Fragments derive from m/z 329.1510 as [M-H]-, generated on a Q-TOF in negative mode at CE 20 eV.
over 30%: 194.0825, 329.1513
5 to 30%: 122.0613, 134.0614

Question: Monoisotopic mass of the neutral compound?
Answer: 330.1580
Question: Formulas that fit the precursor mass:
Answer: C9H24FN6O4P (+0.6 ppm), C18H22N2O4 (+1.0 ppm), C11H22N8O2S (-1.1 ppm), C12H24F2N2O6 (-6.0 ppm), C15H26N2O4S (-9.2 ppm); 48 CHNOPSFCl formulas within 10 ppm
Question: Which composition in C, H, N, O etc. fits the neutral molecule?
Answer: C18H22N2O4
Question: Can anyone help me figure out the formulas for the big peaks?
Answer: 194.0825 C10H12NO3-, 134.0614 C8H8NO-, 122.0613 C7H8NO-
Question: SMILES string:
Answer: c1(C)cc(C)[nH]c(=O)c1CNC(=O)COCc1cccc(OC)c1
Question: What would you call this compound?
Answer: N-[(4,6-dimethyl-2-oxo-1,2-dihydropyridin-3-yl)methyl]-2-[(3-methoxyphenyl)methoxy]acetamide
